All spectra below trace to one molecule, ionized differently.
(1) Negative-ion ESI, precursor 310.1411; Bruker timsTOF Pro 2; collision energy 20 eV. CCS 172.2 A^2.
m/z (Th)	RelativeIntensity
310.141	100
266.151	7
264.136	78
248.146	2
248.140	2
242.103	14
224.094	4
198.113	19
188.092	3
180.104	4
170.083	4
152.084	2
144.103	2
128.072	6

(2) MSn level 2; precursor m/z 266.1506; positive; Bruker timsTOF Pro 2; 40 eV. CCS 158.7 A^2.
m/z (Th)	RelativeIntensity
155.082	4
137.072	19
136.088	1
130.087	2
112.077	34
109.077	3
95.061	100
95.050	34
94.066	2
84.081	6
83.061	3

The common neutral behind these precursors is 265.1429 from 310.1411 as [M+HCOO]-; 265.1433 from 266.1506 as [M+H]+.
Anyone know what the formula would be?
C13H19N3O3
Fragment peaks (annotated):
from the [M+HCOO]- precursor, 266.151 C13H20N3O3-; 264.136 C13H18N3O3-; 170.083 C8H12NO3-; 128.072 C6H10NO2-
Give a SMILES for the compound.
C(CC(=O)NC1CCCC1C(=O)O)c1cnn(C)c1
